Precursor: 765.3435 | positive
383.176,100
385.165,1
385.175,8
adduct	[2M+H]+
neutral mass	382.1675
formula	C17H26N4O4S
rdbe	7
instrument	Bruker timsTOF Pro 2
collision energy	20 eV
ccs	271.0
